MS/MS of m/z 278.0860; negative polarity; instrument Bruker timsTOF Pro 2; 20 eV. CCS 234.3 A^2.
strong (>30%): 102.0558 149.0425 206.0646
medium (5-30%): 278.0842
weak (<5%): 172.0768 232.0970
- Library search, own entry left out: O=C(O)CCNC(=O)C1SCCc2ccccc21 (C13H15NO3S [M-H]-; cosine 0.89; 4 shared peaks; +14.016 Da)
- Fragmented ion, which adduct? [M-H]-
- Candidate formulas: C14H17NO3S (+1.3 ppm), C11H16ClF2N3O (-6.2 ppm), C10H17NO8 (-7.7 ppm); 24 CHNOPSFCl formulas within 10 ppm
- What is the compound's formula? C14H17NO3S
- Exercise: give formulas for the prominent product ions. 206.0646 C11H12NOS-; 172.0768 C11H10NO-; 149.0425 C9H9S-; 102.0558 C4H8NO2-
- Proposed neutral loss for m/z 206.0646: C3H4O2
- Proposed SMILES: CN(CCC(=O)O)C(=O)C1SCCc2ccccc21
